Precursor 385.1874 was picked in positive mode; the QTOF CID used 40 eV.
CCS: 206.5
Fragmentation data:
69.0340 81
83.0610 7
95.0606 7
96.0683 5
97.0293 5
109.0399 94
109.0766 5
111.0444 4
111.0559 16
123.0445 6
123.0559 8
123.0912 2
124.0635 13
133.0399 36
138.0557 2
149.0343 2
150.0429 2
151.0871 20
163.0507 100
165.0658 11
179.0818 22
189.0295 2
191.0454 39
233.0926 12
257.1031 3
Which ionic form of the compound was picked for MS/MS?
[M+H]+
Q: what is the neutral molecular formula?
C20H24N4O4
Q: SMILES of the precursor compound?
COc1cc(-c2noc(C3CCOC3c3ccnn3C)n2)ccc1OC(C)C
